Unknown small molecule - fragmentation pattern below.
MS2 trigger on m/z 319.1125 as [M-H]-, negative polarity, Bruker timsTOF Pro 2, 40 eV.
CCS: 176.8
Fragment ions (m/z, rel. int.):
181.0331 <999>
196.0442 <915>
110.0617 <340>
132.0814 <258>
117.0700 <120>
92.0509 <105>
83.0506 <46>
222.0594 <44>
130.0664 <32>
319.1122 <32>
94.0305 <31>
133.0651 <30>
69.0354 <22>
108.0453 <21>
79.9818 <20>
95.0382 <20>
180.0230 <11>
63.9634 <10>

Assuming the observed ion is [M-H]-, M is 319.1125 + 1.0073 = 320.1198 Da.
Of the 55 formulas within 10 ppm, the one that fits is C16H20N2O3S (+1.0 ppm, RDBE 8).
Identify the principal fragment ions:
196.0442 C9H10NO2S-, loss of C7H9NO
181.0331 C9H9O2S-, loss of C7H10N2O
117.0700 C9H9-, loss of C7H10N2O3S
110.0617 C6H8NO-, loss of C10H11NO2S
92.0509 C6H6N-, loss of C10H13NO3S
Substructures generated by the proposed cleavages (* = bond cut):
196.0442 *NS(=O)(=O)c1ccc2c(c1)CCC2
181.0331 *S(=O)(=O)c1ccc2c(c1)CCC2
117.0700 *c1ccc2c(c1)CCC2
110.0617 *Cc1c(C)noc1C
Note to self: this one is Cc1noc(C)c1CCNS(=O)(=O)c1ccc2c(c1)CCC2, C16H20N2O3S.
